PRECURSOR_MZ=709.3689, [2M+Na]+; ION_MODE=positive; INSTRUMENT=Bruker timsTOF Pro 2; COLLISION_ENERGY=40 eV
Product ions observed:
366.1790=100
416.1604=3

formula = C19H25N3O3
rdbe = 9
